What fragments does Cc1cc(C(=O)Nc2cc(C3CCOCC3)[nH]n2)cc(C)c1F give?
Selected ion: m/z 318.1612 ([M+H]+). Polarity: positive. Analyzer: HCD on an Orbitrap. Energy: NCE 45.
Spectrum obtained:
<123.0601, 5.2> <C8H8F+>
<141.0708, 2.1>
<151.0551, 100.0> <C9H8FO+>
<270.1396, 3.0> <C16H17FN3+>
<282.1397, 7.1> <C17H17FN3+>
<300.1504, 27.8> <C17H19FN3O+>
